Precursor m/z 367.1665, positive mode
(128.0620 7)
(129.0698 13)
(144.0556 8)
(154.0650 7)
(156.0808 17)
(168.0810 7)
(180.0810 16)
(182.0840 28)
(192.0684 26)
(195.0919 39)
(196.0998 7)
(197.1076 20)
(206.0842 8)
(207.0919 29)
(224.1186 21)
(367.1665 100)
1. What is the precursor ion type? [M+H]+
2. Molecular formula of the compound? C22H18N6
3. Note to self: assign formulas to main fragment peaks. 224.1186 C14H14N3+, 207.0919 C14H11N2+, 206.0842 C14H10N2+, 182.0840 C12H10N2+, 156.0808 C11H10N+, 154.0650 C11H8N+, 129.0698 C10H9+, 128.0620 C10H8+
4. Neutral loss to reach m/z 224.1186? C8H5N3
5. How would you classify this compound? Benzenoids > Benzene and substituted derivatives > Benzonitriles
6. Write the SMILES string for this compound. Cc1cc(C=CC#N)cc(C)c1Nc1ccnc(Nc2ccc(C#N)cc2)n1
7. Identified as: Rilpivirine
8. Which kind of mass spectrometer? Orbitrap ID-X
9. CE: merged NCE 20/60
